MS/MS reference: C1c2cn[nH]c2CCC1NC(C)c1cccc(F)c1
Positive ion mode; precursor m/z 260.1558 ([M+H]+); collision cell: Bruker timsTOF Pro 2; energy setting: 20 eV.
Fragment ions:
STRONG: [121.077, 123.061, 138.103]
MEDIUM: [103.055, 260.156]
